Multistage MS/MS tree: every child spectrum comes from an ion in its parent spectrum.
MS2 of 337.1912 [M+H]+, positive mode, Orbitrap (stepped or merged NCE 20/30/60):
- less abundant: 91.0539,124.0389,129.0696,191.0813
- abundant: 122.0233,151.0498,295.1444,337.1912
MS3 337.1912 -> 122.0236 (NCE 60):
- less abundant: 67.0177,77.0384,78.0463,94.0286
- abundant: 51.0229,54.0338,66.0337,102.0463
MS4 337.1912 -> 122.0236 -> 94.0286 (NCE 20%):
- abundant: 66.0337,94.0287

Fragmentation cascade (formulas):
C21H25N2O2+ -(C15H21N)-> C6H4NO2+ -(CO)-> C5H4NO+
Question: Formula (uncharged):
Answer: C21H24N2O2
Question: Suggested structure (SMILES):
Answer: CC(C)Oc1ccc(C(=O)N2CC3(CC(c4ccccc4)C3)C2)cn1
